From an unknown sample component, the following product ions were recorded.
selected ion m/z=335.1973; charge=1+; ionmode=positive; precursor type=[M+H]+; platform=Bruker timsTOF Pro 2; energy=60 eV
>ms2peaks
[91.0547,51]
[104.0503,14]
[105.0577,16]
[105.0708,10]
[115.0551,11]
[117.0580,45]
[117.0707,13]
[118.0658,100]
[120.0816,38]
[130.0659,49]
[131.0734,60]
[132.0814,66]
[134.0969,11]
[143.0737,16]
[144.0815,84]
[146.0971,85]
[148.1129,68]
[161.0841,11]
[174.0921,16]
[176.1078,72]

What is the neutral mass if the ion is [M+H]+? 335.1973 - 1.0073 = 334.1900 Da.
Mass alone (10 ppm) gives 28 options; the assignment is C18H26N2O4, error +2.3 ppm, RDBE 7.
Peak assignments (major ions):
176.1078 C11H14NO+, loss of C7H13NO3
148.1129 C10H14N+, loss of C8H13NO4
146.0971 C10H12N+, loss of C8H15NO4
144.0815 C10H10N+, loss of C8H17NO4
132.0814 C9H10N+, loss of C9H17NO4
131.0734 C9H9N+, loss of C9H18NO4
130.0659 C9H8N+, loss of C9H19NO4
118.0658 C8H8N+, loss of C10H19NO4
91.0547 C7H7+, loss of C11H20N2O4; benzyl/tropylium
Each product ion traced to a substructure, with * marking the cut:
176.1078 *Cc1ccccc1N1CCOCC1
91.0547 *Cc1ccccc1*
Verdict: 1-[2-(hydroxymethyl)morpholin-4-yl]-3-[2-(morpholin-4-yl)phenyl]propan-1-one, formula C18H26N2O4, SMILES O=C(CCc1ccccc1N1CCOCC1)N1CCOC(CO)C1.
Stereochemistry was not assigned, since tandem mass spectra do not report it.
